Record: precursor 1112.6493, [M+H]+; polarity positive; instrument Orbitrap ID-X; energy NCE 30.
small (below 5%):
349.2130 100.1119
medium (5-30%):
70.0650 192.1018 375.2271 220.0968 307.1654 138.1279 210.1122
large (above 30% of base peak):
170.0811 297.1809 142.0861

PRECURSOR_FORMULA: C57H90N7O15+. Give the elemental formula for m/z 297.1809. C15H25N2O4+. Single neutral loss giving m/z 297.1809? C42H65N5O11. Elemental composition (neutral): C57H89N7O15. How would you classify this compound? Organic acids and derivatives / Peptidomimetics. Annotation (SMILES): CCC(C)C1NC(=O)C(NC(=O)C(CC(C)C)N(C)C(=O)C2CCCN2C(=O)C(C)O)C(C)OC(=O)C(Cc2ccc(OC)cc2)N(C)C(=O)C2CCCN2C(=O)C(CC(C)C)NC(=O)C(C)C(=O)C(C(C)C)OC(=O)CC1O. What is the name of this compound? Didemnin B.
